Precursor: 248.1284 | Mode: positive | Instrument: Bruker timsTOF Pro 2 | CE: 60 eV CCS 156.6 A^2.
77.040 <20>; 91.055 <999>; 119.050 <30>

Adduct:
[M+H]+
What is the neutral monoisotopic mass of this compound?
247.1208
Suggest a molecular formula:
C14H17NO3
Which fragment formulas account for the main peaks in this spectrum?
91.055 C7H7+
Identified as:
N-[(oxolan-2-yl)methyl]-2,3-dihydro-1-benzofuran-2-carboxamide
Enter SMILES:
O=C(NCC1CCCO1)C1Cc2ccccc2O1
